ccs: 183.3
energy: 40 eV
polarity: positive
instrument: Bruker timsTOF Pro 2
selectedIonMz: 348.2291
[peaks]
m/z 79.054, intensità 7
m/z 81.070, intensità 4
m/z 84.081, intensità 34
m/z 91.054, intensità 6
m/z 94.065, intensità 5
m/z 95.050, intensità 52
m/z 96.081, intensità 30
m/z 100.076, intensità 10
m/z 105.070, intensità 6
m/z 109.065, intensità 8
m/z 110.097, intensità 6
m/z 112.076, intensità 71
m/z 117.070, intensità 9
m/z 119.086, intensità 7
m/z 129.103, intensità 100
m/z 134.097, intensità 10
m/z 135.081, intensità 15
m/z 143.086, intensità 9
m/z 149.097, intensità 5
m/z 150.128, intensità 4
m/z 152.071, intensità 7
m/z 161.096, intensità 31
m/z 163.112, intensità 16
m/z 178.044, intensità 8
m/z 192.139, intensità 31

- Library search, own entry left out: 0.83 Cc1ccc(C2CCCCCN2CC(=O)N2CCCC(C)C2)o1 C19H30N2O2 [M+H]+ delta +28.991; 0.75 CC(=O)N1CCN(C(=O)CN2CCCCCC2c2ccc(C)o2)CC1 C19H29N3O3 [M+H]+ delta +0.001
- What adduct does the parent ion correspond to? [M+H]+
- Formula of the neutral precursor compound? C19H29N3O3
- Which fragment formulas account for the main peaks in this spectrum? 161.096 C11H13O+, 129.103 C6H13N2O+, 112.076 C6H10NO+, 95.050 C6H7O+, 84.081 C5H10N+
- 2D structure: Cc1ccc(C2CCCCCN2CC(=O)N2CCCC(C(N)=O)C2)o1
- What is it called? 1-{2-[2-(5-methylfuran-2-yl)azepan-1-yl]acetyl}piperidine-3-carboxamide
